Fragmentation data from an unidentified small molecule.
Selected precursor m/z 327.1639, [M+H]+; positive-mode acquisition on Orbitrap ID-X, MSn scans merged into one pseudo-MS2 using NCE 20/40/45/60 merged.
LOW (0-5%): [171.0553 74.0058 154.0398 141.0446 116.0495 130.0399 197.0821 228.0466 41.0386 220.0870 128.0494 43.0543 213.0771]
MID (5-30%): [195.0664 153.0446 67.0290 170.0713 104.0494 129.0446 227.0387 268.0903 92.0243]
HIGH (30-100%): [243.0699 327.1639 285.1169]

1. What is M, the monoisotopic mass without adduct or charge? 326.1565
2. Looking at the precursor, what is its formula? C18H23N4S+
3. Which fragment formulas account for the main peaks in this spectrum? 285.1169 C15H17N4S+; 268.0903 C15H14N3S+; 243.0699 C12H11N4S+
4. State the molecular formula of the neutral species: C18H22N4S
5. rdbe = 10
6. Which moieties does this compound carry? nitrile, thioether, benzene ring, pyrimidine
7. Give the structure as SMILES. CCCN(CCC)c1nc(SC)nc(-c2ccccc2)c1C#N
